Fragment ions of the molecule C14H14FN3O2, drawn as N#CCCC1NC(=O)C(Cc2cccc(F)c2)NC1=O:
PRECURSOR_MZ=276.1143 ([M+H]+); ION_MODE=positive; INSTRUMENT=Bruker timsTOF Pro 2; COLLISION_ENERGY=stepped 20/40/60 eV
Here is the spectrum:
83.0608 96 C4H7N2+
85.0401 6 C3H5N2O+
91.0547 17 C7H7+
101.0388 16 C8H5+
109.0452 12 C7H6F+
113.0349 8 C4H5N2O2+
117.0579 4
118.0654 21 C8H8N+
121.0451 12 C8H6F+
138.0716 100 C8H9FN+
148.0560 4 C9H7FN+
162.0713 4 C10H9FN+
163.0800 3 C10H10FN+
166.0657 2
167.0691 7 C7H9N3O2+
203.0983 12 C12H12FN2+
248.1195 43 C13H15FN3O+
276.1146 25 C14H15FN3O2+
CCS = 160.4
